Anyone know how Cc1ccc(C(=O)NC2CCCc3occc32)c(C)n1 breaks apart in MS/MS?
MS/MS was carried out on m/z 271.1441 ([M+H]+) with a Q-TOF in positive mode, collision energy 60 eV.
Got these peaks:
strong (>30%): 77.039 [C6H5+] 79.055 [C6H7+] 106.065 [C7H8N+]
medium (5-30%): 78.034 [C5H4N+] 91.042 [C6H5N+] 91.054 [C7H7+] 103.055 [C8H7+] 108.081 [C7H10N+] 121.065 [C8H9O+] 134.060 [C8H8NO+]
weak (<5%): 80.051 [C5H6N+] 93.070 [C7H9+]
